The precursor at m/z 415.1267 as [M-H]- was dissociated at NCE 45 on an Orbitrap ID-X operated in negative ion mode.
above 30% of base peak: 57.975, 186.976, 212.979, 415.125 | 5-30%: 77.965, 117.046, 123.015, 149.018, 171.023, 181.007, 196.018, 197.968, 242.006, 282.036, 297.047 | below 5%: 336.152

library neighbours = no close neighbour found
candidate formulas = C20H24N4O2S2 (-0.2 ppm), C12H17F5N8O3 (-1.0 ppm), C9H24ClF3N8O3S (+1.7 ppm), C19H20F4N2O4 (-4.7 ppm), C10H22F5N6O4P (-4.9 ppm); 98 CHNOPSFCl formulas within 5 ppm
formula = C20H24N4O2S2
smiles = NS(=O)(=O)c1ccc(NC(=S)N2CCN(CC=Cc3ccccc3)CC2)cc1
